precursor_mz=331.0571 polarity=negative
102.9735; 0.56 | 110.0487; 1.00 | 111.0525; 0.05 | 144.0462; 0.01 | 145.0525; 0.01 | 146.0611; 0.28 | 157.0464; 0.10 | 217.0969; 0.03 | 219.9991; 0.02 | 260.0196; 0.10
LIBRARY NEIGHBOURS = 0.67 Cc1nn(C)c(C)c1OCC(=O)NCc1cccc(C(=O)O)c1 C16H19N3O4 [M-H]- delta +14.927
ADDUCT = [M-H]-
NEUTRAL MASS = 332.0642
FORMULA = C13H14F2N2O4S
PRECURSOR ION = C13H13F2N2O4S-
FRAGMENTS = 110.0487 C5H6N2O-
SMILES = CCc1nnc(CS(=O)(=O)Cc2cccc(OC(F)F)c2)o1
NAME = 2-({[3-(difluoromethoxy)phenyl]methanesulfonyl}methyl)-5-ethyl-1,3,4-oxadiazole
INSTRUMENT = Bruker timsTOF Pro 2
COLLISION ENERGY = 40 eV
CCS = 164.3
